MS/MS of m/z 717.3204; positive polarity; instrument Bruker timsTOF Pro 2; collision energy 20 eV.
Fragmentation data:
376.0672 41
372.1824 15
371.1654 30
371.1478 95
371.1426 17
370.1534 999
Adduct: [2M+Na]+
Neutral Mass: 347.1645
Formula: C18H22FN3O3
